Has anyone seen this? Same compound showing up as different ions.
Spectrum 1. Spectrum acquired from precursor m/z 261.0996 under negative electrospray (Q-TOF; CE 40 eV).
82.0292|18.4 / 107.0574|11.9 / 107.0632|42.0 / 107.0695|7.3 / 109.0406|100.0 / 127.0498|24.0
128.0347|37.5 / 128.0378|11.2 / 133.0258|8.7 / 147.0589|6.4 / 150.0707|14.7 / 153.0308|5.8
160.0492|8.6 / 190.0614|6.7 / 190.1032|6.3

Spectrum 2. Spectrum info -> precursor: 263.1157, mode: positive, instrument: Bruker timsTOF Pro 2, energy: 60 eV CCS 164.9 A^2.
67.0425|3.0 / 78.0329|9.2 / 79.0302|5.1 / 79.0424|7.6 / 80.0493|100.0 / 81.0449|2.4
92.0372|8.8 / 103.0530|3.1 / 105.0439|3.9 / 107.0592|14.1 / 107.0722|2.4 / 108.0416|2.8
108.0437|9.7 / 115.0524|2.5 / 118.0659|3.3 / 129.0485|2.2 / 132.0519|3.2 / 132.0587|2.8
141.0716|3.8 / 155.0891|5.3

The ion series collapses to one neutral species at 262.1069 from 261.0996 as [M-H]-; 262.1084 from 263.1157 as [M+H]+.
formula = C12H14N4O3
fragments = from the [M+H]+ precursor, 107.0592 C6H7N2+; 92.0372 C5H4N2+; 79.0424 C5H5N+; 79.0302 C4H3N2+; 78.0329 C5H4N+
smiles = CCc1ncncc1C(=O)NC1CCC(=O)NC1=O
